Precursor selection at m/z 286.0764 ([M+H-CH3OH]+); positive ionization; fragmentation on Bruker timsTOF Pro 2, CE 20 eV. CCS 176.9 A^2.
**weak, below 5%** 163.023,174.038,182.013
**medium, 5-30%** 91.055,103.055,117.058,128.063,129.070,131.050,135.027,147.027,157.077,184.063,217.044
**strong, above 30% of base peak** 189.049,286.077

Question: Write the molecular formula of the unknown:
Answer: C14H15N5O2S
Question: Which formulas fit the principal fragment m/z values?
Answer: 217.044 C11H9N2OS+, 189.049 C10H9N2S+, 147.027 C9H7S+, 135.027 C8H7S+, 91.055 C7H7+
Question: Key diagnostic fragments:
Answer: 91.055 = benzyl/tropylium
Question: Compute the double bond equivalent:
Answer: 10
Question: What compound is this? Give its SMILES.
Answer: COC(CSc1nnc(Cn2cncn2)o1)c1ccccc1
Question: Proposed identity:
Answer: 2-[(2-methoxy-2-phenylethyl)sulfanyl]-5-[(1H-1,2,4-triazol-1-yl)methyl]-1,3,4-oxadiazole
